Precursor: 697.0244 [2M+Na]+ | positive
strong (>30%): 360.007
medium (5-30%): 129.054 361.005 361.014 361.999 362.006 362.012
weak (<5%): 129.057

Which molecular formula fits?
C12H13ClFNO5S
Major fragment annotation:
129.057 C6H9O3+
Q: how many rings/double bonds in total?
6
Proposed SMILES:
c1(Cl)ccc(F)cc1S(=O)(=O)NC1(CC(=O)O)CCOC1
Instrument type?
Bruker timsTOF Pro 2
CE:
40 eV
CCS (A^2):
236.5
